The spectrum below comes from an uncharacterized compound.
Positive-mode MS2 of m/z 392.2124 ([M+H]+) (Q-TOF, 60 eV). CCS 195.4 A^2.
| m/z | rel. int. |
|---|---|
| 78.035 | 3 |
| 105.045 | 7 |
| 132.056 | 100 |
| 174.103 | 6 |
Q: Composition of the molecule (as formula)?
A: C19H29N5O2S
Q: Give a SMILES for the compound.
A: CC(C)n1ncc2cc(CN3CCC(N4CCS(=O)(=O)CC4)CC3)cnc21
